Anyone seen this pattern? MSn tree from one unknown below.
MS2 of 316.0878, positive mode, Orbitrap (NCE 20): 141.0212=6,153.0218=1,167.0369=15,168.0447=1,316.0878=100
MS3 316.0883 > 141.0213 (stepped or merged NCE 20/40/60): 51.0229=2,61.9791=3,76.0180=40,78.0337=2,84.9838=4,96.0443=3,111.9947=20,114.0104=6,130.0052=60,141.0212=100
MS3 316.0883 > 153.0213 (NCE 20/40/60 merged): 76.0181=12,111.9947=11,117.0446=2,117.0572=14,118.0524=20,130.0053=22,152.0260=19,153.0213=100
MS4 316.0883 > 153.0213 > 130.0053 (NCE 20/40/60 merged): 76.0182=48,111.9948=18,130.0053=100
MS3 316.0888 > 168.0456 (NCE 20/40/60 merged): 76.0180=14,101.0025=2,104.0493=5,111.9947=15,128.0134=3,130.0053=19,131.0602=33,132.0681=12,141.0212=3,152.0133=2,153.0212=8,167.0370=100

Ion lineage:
C13H19ClN3O2S+ -(C7H13NO2S)-> C6H6ClN2+
C13H19ClN3O2S+ -(C6H13NO2S)-> C7H6ClN2+
- which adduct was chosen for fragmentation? [M+H]+
- Which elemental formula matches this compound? C13H18ClN3O2S
- Structure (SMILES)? CN(CC1CN(c2ccc(Cl)cn2)C1)S(=O)(=O)C1CC1
